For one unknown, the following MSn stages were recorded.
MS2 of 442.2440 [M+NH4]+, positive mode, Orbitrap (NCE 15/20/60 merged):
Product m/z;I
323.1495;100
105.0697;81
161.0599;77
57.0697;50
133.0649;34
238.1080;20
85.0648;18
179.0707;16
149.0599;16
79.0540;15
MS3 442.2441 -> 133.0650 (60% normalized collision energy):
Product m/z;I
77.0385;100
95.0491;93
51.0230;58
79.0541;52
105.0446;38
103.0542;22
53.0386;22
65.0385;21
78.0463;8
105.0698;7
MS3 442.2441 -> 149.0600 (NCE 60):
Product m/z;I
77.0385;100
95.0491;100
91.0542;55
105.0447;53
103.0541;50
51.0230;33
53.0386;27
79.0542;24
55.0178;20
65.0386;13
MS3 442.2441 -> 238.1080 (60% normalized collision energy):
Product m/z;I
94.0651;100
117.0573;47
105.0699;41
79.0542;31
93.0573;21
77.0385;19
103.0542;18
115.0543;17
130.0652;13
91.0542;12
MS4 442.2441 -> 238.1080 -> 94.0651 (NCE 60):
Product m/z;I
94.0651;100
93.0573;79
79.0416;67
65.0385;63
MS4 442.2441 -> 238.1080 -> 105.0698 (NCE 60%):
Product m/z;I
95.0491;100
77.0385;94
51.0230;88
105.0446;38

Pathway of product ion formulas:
C22H36NO8+ -(C13H27NO7)-> C9H9O+
C22H36NO8+ -(C13H27NO6)-> C9H9O2+
1. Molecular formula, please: C22H32O8
2. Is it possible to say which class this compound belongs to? Prenol lipids / Monoterpenoids
3. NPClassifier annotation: Terpenoids > Monoterpenoids
4. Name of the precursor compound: Didrovaltrate
5. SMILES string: CC(=O)OC1CC2C(COC(=O)CC(C)C)=COC(OC(=O)CC(C)C)C2C12CO2
